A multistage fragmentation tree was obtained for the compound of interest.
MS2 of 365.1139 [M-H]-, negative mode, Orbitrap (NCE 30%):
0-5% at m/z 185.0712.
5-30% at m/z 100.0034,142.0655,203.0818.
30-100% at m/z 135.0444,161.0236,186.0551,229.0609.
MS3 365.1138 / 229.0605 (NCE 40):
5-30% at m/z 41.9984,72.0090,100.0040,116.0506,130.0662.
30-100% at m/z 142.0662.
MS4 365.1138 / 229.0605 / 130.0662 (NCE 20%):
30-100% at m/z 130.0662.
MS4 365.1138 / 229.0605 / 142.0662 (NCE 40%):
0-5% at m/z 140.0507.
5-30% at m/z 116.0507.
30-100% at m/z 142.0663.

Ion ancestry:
C20H17N2O5-, minus C8H8O2 gives C12H9N2O3-, minus C3HNO3 gives C9H8N-
C20H17N2O5-, minus C8H8O2 gives C12H9N2O3-, minus C2HNO3 gives C10H8N-
Formula	C20H18N2O5
Class	Organic acids and derivatives / Carboxylic acids and derivatives
Smiles	O=C(C=Cc1ccc(O)c(O)c1)NC(Cc1c[nH]c2ccccc12)C(=O)O
Name	N-Caffeoyltryptophan
